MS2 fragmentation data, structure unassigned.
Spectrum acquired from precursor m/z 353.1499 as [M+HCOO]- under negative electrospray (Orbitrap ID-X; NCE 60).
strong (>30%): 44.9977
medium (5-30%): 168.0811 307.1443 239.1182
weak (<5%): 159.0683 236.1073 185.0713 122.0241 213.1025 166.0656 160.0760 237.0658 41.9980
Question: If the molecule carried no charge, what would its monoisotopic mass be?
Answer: 308.1525
Question: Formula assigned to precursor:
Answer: C20H21N2O4-
Question: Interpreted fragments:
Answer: 307.1443 C19H19N2O2-; 239.1182 C15H15N2O-; 185.0713 C11H9N2O-; 168.0811 C12H10N-; 159.0683 C10H9NO-
Question: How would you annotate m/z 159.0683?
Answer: C10H9NO-
Question: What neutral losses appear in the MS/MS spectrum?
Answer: CH2O2 (formic acid from the adduct) to 307.1443
Question: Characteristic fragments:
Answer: 41.9980 = cyanate
Question: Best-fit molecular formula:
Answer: C19H20N2O2
Question: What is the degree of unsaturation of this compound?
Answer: 11
Question: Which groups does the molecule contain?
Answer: amide, benzene ring
Question: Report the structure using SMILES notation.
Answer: CCN(C(=O)c1cccc(NC(=O)C2CC2)c1)c1ccccc1
